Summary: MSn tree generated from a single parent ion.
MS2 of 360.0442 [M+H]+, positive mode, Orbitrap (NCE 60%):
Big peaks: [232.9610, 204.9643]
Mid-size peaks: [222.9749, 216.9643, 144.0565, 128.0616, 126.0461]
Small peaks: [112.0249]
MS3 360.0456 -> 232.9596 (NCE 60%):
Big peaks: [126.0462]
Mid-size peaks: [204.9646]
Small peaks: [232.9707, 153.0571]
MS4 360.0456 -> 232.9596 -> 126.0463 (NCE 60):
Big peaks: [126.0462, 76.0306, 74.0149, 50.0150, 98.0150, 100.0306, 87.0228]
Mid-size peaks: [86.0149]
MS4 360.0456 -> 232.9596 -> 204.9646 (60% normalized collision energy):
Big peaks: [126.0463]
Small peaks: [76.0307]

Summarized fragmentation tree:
C15H15BrN5O+ -(C4H9N5)-> C11H6BrO+ -(CBrO)-> C10H6+
C15H15BrN5O+ -(C4H9N5)-> C11H6BrO+ -(CO)-> C10H6Br+
{"formula": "C15H14BrN5O", "smiles": "n1nc(NC(=O)c2cccc3c(Br)cccc23)nn1CCC"}
